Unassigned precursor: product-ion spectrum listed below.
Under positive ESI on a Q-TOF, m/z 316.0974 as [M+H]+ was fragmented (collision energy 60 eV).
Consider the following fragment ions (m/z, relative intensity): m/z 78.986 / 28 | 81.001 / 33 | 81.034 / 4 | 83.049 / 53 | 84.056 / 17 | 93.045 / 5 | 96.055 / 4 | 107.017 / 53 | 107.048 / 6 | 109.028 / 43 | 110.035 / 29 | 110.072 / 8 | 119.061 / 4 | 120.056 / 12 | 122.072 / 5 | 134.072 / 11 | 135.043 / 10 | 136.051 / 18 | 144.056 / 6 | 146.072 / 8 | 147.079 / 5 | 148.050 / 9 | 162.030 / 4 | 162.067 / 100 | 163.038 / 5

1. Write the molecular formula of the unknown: C12H17N3O5S
2. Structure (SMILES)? CS(=O)(=O)CCn1ccc(NC(=O)C2(C(=O)O)CCC2)n1
